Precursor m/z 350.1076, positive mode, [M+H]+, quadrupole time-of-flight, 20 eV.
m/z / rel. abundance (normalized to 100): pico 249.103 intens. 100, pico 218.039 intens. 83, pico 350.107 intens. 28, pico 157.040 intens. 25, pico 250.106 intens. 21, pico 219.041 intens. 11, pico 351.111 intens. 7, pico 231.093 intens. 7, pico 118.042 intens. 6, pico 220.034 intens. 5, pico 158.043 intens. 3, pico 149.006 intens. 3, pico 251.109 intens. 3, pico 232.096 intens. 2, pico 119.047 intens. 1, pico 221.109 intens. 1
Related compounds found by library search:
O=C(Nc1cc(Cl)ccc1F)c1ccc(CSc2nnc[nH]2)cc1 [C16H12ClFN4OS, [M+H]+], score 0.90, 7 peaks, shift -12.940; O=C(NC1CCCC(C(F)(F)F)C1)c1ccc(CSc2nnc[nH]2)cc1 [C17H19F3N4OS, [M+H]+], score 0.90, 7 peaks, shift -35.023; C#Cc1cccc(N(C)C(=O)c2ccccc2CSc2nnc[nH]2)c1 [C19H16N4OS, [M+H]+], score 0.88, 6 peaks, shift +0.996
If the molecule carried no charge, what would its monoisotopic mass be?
349.0997
What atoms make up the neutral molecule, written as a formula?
C18H15N5OS
What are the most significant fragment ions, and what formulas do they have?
249.103 C16H13N2O+, 218.039 C10H8N3OS+, 157.040 C9H5N2O+
Unsaturation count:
14
SMILES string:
N(C(=O)c1ccc(CSc2nnc[nH]2)cc1)c1cc(C#N)ccc1C
